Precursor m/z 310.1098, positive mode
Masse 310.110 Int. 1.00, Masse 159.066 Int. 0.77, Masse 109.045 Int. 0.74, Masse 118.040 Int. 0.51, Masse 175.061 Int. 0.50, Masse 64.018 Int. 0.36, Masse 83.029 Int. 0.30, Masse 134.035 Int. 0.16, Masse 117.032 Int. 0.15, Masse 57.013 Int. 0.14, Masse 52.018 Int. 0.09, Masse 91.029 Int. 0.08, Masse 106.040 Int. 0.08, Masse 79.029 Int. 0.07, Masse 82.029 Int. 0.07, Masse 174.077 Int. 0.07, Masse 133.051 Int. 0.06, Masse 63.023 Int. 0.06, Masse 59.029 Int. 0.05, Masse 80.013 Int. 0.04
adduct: [M+H]+
formula: C16H12FN5O
precursor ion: C16H13FN5O+
smiles: Cc1nnc2ccc(-c3noc(Cc4ccc(F)cc4)n3)cn12
name: 5-[(4-FLUOROPHENYL)METHYL]-3-{3-METHYL-[1,2,4]TRIAZOLO[4,3-A]PYRIDIN-6-YL}-1,2,4-OXADIAZOLE
instrument: Orbitrap ID-X, MSn scans merged into one pseudo-MS2
collision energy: NCE 20/40/60 merged
